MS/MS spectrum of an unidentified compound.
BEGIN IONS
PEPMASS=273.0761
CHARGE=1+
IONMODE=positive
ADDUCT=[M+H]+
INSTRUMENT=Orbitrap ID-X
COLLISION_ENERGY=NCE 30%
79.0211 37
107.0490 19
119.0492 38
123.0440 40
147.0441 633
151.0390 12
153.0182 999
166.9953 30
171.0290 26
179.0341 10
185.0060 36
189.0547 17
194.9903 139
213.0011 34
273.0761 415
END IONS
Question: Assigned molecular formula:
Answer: C15H12O5
Question: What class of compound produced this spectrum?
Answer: Linear 1,3-diarylpropanoids
Question: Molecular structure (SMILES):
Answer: O=C(C=Cc1ccc(O)cc1)c1c(O)cc(O)cc1O
Question: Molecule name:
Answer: naringenin chalcone
